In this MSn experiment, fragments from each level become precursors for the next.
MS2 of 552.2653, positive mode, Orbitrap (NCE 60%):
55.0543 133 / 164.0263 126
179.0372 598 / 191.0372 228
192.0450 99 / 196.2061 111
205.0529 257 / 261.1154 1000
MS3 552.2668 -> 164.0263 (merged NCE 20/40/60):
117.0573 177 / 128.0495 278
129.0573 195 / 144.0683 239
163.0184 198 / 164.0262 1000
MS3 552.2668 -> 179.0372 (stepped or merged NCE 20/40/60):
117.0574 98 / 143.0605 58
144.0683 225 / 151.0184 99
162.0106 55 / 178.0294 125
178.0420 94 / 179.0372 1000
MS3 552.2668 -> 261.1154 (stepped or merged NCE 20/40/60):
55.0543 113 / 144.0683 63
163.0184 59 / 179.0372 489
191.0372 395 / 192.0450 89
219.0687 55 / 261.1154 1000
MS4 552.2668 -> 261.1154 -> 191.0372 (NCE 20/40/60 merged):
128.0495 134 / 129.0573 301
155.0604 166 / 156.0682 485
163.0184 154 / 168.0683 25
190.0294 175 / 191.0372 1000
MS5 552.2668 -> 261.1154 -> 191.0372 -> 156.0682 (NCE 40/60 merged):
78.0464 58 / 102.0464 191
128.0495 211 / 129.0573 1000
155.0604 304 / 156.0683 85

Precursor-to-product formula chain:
C31H40Cl2N5+ -(C22H33ClN4)-> C9H7ClN+
C31H40Cl2N5+ -(C22H32ClN3)-> C9H8ClN2+
C31H40Cl2N5+ -(C16H22ClN3)-> C15H18ClN2+ -(C5H10)-> C10H8ClN2+ -(Cl)-> C10H8N2+
1. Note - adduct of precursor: [M+H]+
2. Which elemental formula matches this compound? C31H39Cl2N5
3. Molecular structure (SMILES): CN(CCCCCCNc1ccnc2cc(Cl)ccc12)CCCCCCNc1ccnc2cc(Cl)ccc12
